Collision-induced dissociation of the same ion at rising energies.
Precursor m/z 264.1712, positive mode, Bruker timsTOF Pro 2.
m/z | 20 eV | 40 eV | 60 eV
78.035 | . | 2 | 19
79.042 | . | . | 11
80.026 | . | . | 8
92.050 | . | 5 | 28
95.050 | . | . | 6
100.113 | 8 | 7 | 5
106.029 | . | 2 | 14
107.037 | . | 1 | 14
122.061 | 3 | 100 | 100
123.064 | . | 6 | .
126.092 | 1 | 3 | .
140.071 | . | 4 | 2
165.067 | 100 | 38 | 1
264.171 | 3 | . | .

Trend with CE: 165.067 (C8H9N2O2+) dominant early, 122.061 (C7H8NO+) dominant late.
Question: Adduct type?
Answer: [M+H]+
Question: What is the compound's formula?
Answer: C14H21N3O2
Question: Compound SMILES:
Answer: COc1ccnc(CNC(=O)N2CCCCCC2)c1
